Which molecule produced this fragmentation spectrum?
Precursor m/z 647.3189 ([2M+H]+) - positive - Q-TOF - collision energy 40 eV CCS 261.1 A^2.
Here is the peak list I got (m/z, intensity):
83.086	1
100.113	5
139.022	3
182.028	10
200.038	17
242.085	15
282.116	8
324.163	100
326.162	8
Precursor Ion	C34H51N2O6S2+
Formula	C17H25NO3S
Smiles	CC(C)S(=O)(=O)c1ccc(CC(=O)NCC2(C)CCC2)cc1
